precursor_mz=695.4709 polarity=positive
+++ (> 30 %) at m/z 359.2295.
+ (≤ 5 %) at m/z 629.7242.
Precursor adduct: [2M+Na]+
What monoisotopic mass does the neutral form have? 336.2413
Which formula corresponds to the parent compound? C19H32N2O3
Precursor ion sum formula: C38H64N4NaO6+
Instrument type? Bruker timsTOF Pro 2
CE: 40 eV
CCS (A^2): 268.8
